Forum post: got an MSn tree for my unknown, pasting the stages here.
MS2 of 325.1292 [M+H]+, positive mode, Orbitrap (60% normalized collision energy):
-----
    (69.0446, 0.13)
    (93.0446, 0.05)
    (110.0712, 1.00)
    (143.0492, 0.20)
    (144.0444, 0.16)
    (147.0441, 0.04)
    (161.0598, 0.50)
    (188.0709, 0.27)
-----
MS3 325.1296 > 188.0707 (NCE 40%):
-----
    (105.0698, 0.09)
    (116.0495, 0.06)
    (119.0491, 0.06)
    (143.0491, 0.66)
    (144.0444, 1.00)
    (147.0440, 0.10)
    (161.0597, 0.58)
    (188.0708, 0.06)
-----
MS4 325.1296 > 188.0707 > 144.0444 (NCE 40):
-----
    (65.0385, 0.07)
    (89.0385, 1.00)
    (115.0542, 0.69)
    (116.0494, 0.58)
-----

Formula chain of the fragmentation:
C17H17N4O3+ -(C6H7N3O)-> C11H10NO2+ -(C2H4O)-> C9H6NO+
Formula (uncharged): C17H16N4O3
Best-matching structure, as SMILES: Cc1ccc2c(c1)C(=O)N(C(C)C(=O)Nc1ccnc(C)n1)C2=O
